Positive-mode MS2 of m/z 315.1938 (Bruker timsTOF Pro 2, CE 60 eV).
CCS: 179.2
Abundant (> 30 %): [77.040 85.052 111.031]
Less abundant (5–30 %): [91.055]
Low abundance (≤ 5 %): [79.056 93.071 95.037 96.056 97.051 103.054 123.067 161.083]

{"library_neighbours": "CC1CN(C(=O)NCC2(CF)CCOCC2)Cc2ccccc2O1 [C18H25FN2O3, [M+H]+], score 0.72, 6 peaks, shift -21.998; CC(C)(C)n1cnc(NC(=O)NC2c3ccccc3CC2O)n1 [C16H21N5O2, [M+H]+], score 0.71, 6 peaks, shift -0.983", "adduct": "[M+H]+", "neutral_mass": "314.1855", "formula": "C16H22N6O", "fragments": "111.031 C3H3N4O+, 85.052 C2H5N4+, 77.040 C6H5+", "smiles": "C#CCCC1(CCC(=O)Nc2ncn(C3CCCCC3)n2)N=N1"}
